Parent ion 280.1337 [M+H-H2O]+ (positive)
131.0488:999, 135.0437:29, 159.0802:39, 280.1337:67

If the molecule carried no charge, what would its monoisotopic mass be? 297.1365. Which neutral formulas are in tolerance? C18H19NO3 (+1.7 ppm), C15H20FNO4 (-2.2 ppm), C16H21F2NS (+2.4 ppm); 13 CHNOPSFCl formulas within 5 ppm. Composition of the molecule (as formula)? C18H19NO3. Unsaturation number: 10. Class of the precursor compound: Cinnamic acid amides. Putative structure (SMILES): COc1ccc(C(O)CNC(=O)C=Cc2ccccc2)cc1. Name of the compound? (-)-aegeline. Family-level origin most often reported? Rutaceae. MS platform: Orbitrap ID-X. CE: NCE 15%.
